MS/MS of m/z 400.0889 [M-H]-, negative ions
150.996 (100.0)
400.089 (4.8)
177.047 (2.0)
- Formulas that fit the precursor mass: C20H20ClN3O2S (-0.7 ppm), C17H15N5O7 (-2.4 ppm), C13H11F4N9O2 (-2.5 ppm), C14H20F4N3O2PS (+2.9 ppm), C20H17ClFN3O3 (+4.8 ppm); 91 CHNOPSFCl formulas within 5 ppm
- Formula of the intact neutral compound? C20H20ClN3O2S
- rdbe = 12
- Predicted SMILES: c12ccsc1c(=O)n(CCNC(=O)C1(c3ccc(Cl)cc3)CCCC1)cn2
- Instrument: Orbitrap ID-X
- Collision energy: 20% (normalized)
